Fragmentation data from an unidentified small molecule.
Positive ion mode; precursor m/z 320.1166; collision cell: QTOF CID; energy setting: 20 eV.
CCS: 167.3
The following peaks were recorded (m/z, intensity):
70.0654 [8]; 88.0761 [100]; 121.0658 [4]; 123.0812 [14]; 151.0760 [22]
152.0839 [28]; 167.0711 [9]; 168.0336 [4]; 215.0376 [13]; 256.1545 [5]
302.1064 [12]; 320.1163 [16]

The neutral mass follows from [M+H]+ as 320.1166 - 1.0073 = 319.1093 Da.
Formula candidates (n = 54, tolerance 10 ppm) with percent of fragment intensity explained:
C11H15F2N5O4 +0.4 ppm, 98%
C13H21NO6S +1.1 ppm, 100%
C16H18ClN3O2 +1.8 ppm, 98%
C15H18N3O3P +2.3 ppm, 98%
Preferred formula C13H21NO6S -- +1.1 ppm, RDBE 4, strongest fragment support.
Fragment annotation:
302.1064 C13H20NO5S+, loss of water (H2O)
215.0376 C9H11O4S+, loss of C4H11NO2
152.0839 C9H12O2+, loss of C4H10NO4S
151.0760 C9H11O2+, loss of C4H11NO4S
123.0812 C8H11O+, loss of C5H11NO5S
88.0761 C4H10NO+, loss of C9H12O5S
70.0654 C4H8N+, loss of C9H14O6S
Parts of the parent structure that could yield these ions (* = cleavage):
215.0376 *S(=O)(=O)c1cc(OC)c(C)cc1OC
152.0839 *c1cc(OC)c(C)cc1OC
151.0760 *c1cc(OC)c(C)cc1OC
Structure: COc1cc(S(=O)(=O)N(CCO)CCO)c(OC)cc1C (C13H21NO6S).
